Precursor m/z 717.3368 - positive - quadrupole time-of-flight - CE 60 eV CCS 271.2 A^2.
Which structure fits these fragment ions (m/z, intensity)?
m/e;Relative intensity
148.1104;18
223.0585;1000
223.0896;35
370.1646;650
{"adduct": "[2M+Na]+", "neutral_mass": "347.1746", "formula": "C20H21N5O", "precursor_ion": "C40H42N10NaO2+", "rdbe": "13", "smiles": "n1(Cc2ccccn2)nccc1NC(=O)N1CCC(c2ccccc2)C1", "name": "3-phenyl-N-{1-[(pyridin-2-yl)methyl]-1H-pyrazol-5-yl}pyrrolidine-1-carboxamide"}
